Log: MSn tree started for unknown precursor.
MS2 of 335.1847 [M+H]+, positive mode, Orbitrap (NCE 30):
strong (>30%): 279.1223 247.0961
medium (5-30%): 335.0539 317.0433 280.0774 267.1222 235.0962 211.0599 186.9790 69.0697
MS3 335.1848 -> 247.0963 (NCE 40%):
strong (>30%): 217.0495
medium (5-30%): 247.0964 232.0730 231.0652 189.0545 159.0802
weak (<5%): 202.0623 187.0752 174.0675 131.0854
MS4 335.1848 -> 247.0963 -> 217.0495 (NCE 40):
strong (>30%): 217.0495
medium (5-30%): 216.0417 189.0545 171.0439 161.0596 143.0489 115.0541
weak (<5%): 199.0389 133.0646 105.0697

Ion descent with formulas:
C19H27O5+ -(C5H12O)-> C14H15O4+ -(C2H6)-> C12H9O4+
- Neutral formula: C19H26O5
- Name: methyl 10-methoxy-2,2,8,8-tetramethyl-3,4,7,8-tetrahydro-2H,6H-pyrano[3,2-g]chromene-5-carboxylate
- Connectivity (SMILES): COC(=O)c1c2c(c(OC)c3c1CCC(C)(C)O3)OC(C)(C)CC2
